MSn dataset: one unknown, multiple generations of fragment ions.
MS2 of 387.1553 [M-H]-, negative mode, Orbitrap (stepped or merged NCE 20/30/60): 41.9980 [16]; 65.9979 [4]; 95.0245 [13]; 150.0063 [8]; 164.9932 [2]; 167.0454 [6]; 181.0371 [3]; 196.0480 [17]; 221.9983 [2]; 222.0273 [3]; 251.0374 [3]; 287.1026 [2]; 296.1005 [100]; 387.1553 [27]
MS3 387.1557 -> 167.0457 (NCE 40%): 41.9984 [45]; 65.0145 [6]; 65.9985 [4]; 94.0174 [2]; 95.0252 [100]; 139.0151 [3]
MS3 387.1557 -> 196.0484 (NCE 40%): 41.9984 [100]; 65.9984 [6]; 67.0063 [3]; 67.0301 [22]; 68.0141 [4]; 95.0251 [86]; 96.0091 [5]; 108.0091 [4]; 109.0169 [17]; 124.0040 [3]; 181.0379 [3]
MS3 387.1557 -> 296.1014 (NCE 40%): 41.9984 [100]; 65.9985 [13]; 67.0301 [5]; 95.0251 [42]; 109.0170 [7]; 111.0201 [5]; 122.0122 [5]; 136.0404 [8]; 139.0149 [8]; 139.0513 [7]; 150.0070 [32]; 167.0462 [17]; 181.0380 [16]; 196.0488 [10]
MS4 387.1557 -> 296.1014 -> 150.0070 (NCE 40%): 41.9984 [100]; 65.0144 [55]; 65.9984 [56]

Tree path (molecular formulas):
C20H23N2O6- -(C13H16O3)-> C7H7N2O3-
C20H23N2O6- -(C12H15O2)-> C8H8N2O4-
C20H23N2O6- -(C7H7)-> C13H16N2O6-
Q: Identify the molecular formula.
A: C20H24N2O6
Q: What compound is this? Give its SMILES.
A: CCOC(=O)c1c(OCc2ccccc2)c(=O)ccn1NC(=O)OC(C)(C)C
